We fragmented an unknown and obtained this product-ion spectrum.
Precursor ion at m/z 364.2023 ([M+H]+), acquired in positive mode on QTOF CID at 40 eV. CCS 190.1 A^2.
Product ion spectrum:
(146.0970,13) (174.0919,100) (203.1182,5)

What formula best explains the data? C22H25N3O2. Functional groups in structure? lactam, aniline nitrogen, benzene ring. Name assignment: 1-methyl-6-({[3-(2-oxopiperidin-1-yl)phenyl]amino}methyl)-1,2,3,4-tetrahydroquinolin-2-one. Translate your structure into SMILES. CN1C(=O)CCc2cc(CNc3cccc(N4CCCCC4=O)c3)ccc21.
